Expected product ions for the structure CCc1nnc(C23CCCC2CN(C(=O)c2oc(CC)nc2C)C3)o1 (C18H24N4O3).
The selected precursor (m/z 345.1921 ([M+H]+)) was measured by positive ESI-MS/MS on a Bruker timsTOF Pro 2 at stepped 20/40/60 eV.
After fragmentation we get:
> 30 %: [234.1247 345.1931]
5–30 %: [110.0607 206.1297 178.1023 82.0656 138.0558 191.1187]
Ion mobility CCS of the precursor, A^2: 184.4
